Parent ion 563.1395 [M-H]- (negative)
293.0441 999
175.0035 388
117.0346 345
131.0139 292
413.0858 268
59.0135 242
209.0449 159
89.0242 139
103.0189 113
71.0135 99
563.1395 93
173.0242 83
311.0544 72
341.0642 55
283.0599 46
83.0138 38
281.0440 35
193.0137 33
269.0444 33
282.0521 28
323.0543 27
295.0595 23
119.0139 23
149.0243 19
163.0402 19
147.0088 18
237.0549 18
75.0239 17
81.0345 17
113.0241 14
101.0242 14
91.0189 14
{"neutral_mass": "564.1479", "formula": "C26H28O14", "precursor_ion": "C26H27O14-", "diagnostic_ions": "59.0135 = acetate or sugar cross-ring ion", "class": "Flavonoid glycosides", "smiles": "O=c1cc(-c2ccc(O)cc2)oc2cc(O)c(C3OC(CO)C(O)C(O)C3OC3OCC(O)C(O)C3O)c(O)c12", "name": "Isovitexin 2''-O-arabinoside", "instrument": "Orbitrap ID-X, MSn scans merged into one pseudo-MS2", "collision_energy": "stepped or merged NCE 20/30/40/60"}
